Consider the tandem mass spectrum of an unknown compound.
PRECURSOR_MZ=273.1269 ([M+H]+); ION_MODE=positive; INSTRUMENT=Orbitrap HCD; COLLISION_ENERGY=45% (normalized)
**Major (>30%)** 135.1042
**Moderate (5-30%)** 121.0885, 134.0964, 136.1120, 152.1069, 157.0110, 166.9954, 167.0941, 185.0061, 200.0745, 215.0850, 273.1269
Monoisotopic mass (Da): 272.1195
Elemental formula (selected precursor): C12H21N2O3S+
What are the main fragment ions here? 215.0850 C9H15N2O2S+; 200.0745 C9H14NO2S+; 136.1120 C9H14N+; 135.1042 C9H13N+; 134.0964 C9H12N+
Ion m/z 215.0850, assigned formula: C9H15N2O2S+
Loss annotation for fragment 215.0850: C3H6O
What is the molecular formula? C12H20N2O3S
rdbe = 4
Groups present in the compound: alcohol, sulfonamide, pyridine
Write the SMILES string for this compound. CC(C)(C)c1ccc(S(=O)(=O)NCC(C)O)cn1
